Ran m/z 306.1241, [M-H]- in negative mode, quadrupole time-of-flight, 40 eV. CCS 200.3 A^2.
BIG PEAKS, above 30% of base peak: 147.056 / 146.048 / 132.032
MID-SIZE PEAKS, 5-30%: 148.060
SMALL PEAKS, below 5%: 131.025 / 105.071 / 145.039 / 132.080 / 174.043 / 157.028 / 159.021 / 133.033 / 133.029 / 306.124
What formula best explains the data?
C18H17N3O2
Molecular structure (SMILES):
Cn1c(=O)[nH]c2ccc(C(=O)NCC3Cc4ccccc43)cc21
